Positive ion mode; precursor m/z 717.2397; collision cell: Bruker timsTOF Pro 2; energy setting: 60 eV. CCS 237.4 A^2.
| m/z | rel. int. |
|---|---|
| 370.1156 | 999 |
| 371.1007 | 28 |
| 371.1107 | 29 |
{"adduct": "[2M+Na]+", "formula": "C15H17F4N3O2", "precursor_ion": "C30H34F8N6NaO4+"}
